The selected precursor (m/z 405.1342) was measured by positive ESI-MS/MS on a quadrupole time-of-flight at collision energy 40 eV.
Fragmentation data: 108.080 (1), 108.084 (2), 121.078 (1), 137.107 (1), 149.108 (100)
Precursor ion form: [M+H]+
Empirical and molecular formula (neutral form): C17H20N6O4S
Which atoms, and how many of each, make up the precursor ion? C17H21N6O4S+
What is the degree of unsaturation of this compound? 11
Compound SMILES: Cc1nc(CNS(=O)(=O)c2cnc3c(c2)c(=O)[nH]c(=O)n3C)c2n1CCCC2
